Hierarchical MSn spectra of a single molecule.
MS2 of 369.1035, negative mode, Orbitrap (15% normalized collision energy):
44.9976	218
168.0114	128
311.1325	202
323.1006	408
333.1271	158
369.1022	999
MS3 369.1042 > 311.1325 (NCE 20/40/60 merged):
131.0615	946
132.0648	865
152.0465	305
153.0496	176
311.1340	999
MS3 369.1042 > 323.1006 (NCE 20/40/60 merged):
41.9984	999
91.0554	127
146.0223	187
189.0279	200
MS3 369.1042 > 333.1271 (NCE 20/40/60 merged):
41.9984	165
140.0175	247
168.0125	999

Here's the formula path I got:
C17H22ClN2O3S- -(CH2O2)-> C16H20ClN2OS-
C17H22ClN2O3S- -(ClH)-> C17H21N2O3S-
Question: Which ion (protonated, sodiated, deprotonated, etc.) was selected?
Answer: [M+Cl]-
Question: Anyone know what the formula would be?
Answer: C17H22N2O3S
Question: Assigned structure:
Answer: CCCCOc1ccc(NC(=O)NCC(O)c2cccs2)cc1
